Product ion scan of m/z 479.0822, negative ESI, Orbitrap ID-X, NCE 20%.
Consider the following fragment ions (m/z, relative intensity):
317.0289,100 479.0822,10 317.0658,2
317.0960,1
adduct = [M-H]-
neutral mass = 480.0904
precursor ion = C21H19O13-
fragments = 317.0289 C15H9O8-
neutral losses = C6H10O5 (an anhydrohexose) to 317.0289
formula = C21H20O13
rdbe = 12
class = Flavonoids
np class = Shikimates and Phenylpropanoids; Flavonoids; Flavonols
groups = phenol; alcohol; glycoside; benzene ring
smiles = O=c1c(O)c(-c2ccc(O)c(O)c2)oc2c(OC3OC(CO)C(O)C(O)C3O)c(O)cc(O)c12
name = Gossypin
reported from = Phedimus kamtschaticus
